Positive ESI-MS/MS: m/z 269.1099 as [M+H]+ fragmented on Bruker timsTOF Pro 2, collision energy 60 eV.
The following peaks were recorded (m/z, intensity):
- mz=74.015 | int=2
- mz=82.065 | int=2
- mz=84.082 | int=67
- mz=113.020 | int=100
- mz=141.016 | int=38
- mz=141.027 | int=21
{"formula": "C13H14F2N2O2", "name": "2,5-difluoro-N-(2-oxoazepan-3-yl)benzamide", "smiles": "O=C(NC1CCCCNC1=O)c1cc(F)ccc1F"}
